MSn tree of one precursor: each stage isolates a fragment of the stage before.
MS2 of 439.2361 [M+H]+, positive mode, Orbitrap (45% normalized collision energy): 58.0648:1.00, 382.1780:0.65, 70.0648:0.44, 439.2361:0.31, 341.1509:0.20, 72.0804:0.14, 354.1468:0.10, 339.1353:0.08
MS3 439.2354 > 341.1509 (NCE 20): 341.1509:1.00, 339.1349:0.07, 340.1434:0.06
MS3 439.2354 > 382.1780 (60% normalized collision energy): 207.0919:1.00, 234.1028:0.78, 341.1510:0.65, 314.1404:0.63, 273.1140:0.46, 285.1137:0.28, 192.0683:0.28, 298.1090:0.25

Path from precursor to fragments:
C25H27N8+ -(C5H10N2)-> C20H17N6+
C25H27N8+ -(C3H7N)-> C22H20N7+
Q: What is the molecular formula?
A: C25H26N8
Q: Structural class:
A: Piperazines
Q: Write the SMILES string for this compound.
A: Cc1nc(-c2cnn(C)c2)nc2c1[nH]c1ncc(-c3ccc(N4CCN(C)CC4)cc3)cc12
